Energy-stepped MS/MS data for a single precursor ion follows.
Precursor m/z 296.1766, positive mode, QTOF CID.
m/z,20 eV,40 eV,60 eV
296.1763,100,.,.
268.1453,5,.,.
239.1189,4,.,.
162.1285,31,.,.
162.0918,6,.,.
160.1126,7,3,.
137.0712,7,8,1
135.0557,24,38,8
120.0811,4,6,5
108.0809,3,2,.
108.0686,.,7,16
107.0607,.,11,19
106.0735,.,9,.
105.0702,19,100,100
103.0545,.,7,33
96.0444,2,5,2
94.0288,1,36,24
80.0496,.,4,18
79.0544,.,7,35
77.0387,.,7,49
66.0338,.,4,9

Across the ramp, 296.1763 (C18H22N3O+) is the base peak at the low end and 105.0702 (C8H9+) at the high end.
adduct	[M+H]+
fragments	162.1285 C11H16N+, 135.0557 C7H7N2O+, 108.0686 C6H8N2+, 107.0607 C6H7N2+, 105.0702 C8H9+, 103.0545 C8H7+, 94.0288 C5H4NO+, 80.0496 C5H6N+
formula	C18H21N3O
name	N-cyclopropyl-2,4-dimethyl-N-[(3-methylphenyl)methyl]pyrimidine-5-carboxamide
smiles	C(=O)(c1cnc(C)nc1C)N(Cc1cccc(C)c1)C1CC1
